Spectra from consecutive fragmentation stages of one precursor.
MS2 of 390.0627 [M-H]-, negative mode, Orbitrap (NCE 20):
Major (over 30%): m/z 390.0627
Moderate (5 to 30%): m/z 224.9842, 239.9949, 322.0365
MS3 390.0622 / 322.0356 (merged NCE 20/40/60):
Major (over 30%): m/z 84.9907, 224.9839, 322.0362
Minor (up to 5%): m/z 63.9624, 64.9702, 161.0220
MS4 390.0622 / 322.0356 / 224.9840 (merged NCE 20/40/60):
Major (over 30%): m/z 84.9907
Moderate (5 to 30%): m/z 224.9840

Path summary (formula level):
C16H15F3NO5S-, minus CH5FO2 gives C15H10F2NO3S-
Formula: C16H16F3NO5S
Smiles: O=S(=O)(NCC(O)(c1ccco1)C1CC1)c1ccc(OC(F)(F)F)cc1
